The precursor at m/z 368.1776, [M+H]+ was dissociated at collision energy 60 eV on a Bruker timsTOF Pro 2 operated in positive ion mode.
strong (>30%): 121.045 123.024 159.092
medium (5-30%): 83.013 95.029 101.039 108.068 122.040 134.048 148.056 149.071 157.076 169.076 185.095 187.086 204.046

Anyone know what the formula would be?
C21H22FN3O2
Best-matching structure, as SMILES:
CC(C)N(C)c1ccccc1NC(=O)Cc1coc(-c2ccc(F)cc2)n1
